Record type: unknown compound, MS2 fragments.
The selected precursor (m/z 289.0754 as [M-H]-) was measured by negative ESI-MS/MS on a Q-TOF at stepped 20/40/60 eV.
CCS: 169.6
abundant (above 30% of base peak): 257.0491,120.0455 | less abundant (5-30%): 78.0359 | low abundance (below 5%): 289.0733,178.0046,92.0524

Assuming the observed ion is [M-H]-, M is 289.0754 + 1.0073 = 290.0827 Da.
Accurate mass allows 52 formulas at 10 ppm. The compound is C15H15ClN2O2 (+1.6 ppm, 9 rings plus double bonds).
Formulas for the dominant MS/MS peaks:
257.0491 C14H10ClN2O-, loss of methanol (CH4O)
120.0455 C7H6NO-, loss of C8H8ClNO
78.0359 C5H4N-, loss of C10H10ClNO2
Substructure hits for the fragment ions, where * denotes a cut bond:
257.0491 *CC(NC(=O)c1cccnc1)c1ccc(Cl)cc1
78.0359 *c1cccnc1
Formula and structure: C15H15ClN2O2; COCC(NC(=O)c1cccnc1)c1ccc(Cl)cc1
